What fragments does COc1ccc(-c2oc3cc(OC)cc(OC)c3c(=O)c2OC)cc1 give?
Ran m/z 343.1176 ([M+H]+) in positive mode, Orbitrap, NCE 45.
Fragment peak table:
282.0890:100[C17H14O4+] 310.0841:22[C18H14O5+] 327.0865:20[C18H15O6+] 343.1175:13[C19H19O6+] 299.0918:9[C17H15O5+] 309.0759:9[C18H13O5+] 328.0945:8[C18H16O6+] 254.0939:7[C16H14O3+]
